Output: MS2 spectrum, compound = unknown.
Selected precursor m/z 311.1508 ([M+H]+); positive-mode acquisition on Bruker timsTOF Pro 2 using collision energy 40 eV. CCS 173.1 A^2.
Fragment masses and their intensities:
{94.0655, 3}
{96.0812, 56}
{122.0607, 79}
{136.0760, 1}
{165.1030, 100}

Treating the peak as [M+H]+ leaves a neutral of 311.1508 - 1.0073 = 310.1435 Da.
Of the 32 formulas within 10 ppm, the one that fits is C17H18N4O2 (+1.8 ppm, RDBE 11).
Peak-by-peak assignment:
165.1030 C9H13N2O+, loss of C8H6N2O
122.0607 C7H8NO+, loss of C10H11N3O
96.0812 C6H10N+, loss of C11H9N3O2
Taken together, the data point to 2-{[4-(1,3-oxazol-2-yl)piperidin-1-yl]methyl}-3,4-dihydroquinazolin-4-one (C17H18N4O2; O=c1[nH]c(CN2CCC(c3ncco3)CC2)nc2ccccc12).
